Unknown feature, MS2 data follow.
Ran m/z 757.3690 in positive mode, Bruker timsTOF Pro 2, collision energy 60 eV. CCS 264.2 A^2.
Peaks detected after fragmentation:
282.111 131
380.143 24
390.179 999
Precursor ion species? [2M+Na]+. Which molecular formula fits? C21H25N3O3. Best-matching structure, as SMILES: COC(C(=O)N1CCCC(C(=O)Nc2cccc(C)n2)C1)c1ccccc1.
